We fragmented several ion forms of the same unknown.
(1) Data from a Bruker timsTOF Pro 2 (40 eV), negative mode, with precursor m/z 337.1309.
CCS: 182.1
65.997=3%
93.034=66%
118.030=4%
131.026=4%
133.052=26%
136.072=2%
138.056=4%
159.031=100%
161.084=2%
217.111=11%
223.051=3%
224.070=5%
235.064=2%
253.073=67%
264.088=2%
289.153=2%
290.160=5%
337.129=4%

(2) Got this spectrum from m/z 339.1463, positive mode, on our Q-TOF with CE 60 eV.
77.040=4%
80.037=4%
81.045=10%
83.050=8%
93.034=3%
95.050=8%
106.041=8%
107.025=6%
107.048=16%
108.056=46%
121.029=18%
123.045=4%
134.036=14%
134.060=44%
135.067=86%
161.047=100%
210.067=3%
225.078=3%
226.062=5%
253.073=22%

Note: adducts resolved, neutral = 338.1382 from 337.1309 as [M-H]-, 338.1390 from 339.1463 as [M+H]+.
{"formula": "C18H18N4O3", "fragments": "from the [M-H]- precursor, 253.073 C13H9N4O2-; 159.031 C7H3N4O-; 133.052 C6H5N4-; 118.030 C7H4NO-; 93.034 C6H5O-", "smiles": "n1ncn2cc(NC(=O)c3ccccc3OCC3CCCO3)ccc12", "name": "2-[(oxolan-2-yl)methoxy]-N-{[1,2,4]triazolo[4,3-a]pyridin-6-yl}benzamide"}
